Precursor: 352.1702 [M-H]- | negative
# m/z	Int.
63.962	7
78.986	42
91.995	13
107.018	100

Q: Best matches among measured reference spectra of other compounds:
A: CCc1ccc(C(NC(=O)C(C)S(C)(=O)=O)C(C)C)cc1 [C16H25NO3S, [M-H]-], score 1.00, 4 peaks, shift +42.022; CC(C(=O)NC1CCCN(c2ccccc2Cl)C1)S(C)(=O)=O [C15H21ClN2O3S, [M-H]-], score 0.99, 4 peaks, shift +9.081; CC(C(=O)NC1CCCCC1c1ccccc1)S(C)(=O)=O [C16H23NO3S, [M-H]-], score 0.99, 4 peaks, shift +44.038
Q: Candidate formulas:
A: C17H27N3O3S (+0.5 ppm), C14H25F6NO2 (-4.2 ppm), C13H27N3O8 (-6.6 ppm); 42 CHNOPSFCl formulas within 10 ppm
Q: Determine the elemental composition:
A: C17H27N3O3S
Q: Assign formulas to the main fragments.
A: 107.018 C3H7O2S-; 78.986 CH3O2S-; 63.962 O2S-
Q: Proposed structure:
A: CC(CN1CCN(c2ccccc2)CC1)NC(=O)C(C)S(C)(=O)=O
Q: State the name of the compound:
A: 2-methanesulfonyl-N-[1-(4-phenylpiperazin-1-yl)propan-2-yl]propanamide
Q: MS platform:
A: Bruker timsTOF Pro 2
Q: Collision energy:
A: 40 eV
Q: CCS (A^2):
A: 189.9
